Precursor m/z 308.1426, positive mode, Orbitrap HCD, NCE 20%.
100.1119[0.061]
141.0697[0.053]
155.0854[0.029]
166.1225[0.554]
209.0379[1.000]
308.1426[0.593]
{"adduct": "[M+H]+", "candidate_formulas": "C15H21N3O2S (-0.4 ppm), C13H15F2N7 (-1.2 ppm), C13H23FNO4P (+1.5 ppm), C10H22ClN7S (+2.4 ppm), C10H16F3N7O (-4.9 ppm); 15 CHNOPSFCl formulas within 5 ppm", "formula": "C15H21N3O2S", "smiles": "Cc1cnc2n(c1=O)C(CC(=O)N1CCC(C)CC1)CS2"}
